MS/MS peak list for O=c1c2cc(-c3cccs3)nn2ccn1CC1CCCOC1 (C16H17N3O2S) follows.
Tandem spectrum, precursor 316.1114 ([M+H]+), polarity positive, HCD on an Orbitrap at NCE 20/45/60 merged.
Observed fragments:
strong (>30%): 230.0383 [C11H8N3OS+] 316.1112 [C16H18N3O2S+]
medium (5-30%): 79.0537 [C6H7+] 81.0694 [C6H9+] 202.0193 218.0381 [C10H8N3OS+]
weak (<5%): 55.0539 [C4H7+] 57.0331 [C3H5O+] 62.0181 69.0694 [C5H9+] 109.0390 200.0276 [C10H6N3S+] 272.0743
